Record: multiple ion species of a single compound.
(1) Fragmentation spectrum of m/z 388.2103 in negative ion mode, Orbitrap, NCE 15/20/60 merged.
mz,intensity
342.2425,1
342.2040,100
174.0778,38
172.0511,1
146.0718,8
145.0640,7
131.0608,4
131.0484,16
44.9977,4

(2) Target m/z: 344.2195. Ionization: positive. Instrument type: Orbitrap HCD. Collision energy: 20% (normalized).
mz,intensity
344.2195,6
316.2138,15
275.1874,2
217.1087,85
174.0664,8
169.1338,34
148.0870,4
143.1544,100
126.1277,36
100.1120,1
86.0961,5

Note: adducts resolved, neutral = 343.2121 from 388.2103 as [M+HCOO]-; 343.2122 from 344.2195 as [M+H]+.
- Based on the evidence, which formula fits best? C17H25N7O
- Major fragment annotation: from the [M+HCOO]- precursor, 342.2040 C17H24N7O-, 174.0778 C8H8N5-, 146.0718 C8H8N3-, 145.0640 C8H7N3-, 131.0608 C8H7N2-
- Propose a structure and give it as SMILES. Cc1nnnn1-c1cccc(NC(=O)NCCN2CCC(C)CC2)c1
